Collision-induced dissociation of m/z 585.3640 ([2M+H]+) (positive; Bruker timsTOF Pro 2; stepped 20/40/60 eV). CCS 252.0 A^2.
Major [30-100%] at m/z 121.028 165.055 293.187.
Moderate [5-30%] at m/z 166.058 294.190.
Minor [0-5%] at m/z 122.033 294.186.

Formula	C16H24N2O3
Fragments	293.187 C16H25N2O3+; 165.055 C9H9O3+; 121.028 C7H5O2+
Rdbe	6
Smiles	CC1CN(C(=O)c2ccc(OCCO)cc2)C(C)CN1C
